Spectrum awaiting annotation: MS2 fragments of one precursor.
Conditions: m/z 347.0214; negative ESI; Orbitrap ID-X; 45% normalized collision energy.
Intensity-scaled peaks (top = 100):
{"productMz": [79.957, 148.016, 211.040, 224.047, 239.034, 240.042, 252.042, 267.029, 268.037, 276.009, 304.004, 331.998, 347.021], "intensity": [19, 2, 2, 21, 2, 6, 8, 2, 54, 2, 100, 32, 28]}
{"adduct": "[M-H]-", "neutral_losses": "CH3 (a methyl radical) to 331.998", "formula": "C16H12O7S", "smiles": "c1c(O)ccc2c(=O)c(-c3ccc(OC)c(S(=O)(=O)O)c3)coc12"}
